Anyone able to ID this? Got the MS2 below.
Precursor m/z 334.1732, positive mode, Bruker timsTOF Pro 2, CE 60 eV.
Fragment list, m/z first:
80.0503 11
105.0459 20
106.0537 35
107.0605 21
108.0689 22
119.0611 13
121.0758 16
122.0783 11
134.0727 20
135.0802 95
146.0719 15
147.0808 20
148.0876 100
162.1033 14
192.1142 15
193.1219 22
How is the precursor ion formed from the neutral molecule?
[M+H]+
MolecularFormula:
C18H21F2N3O
Functional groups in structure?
aniline nitrogen; benzene ring; pyridine; morpholine; aryl fluoride
Can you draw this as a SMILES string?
Cc1nc(N2CCOCC2)ccc1NC(C)c1cc(F)cc(F)c1
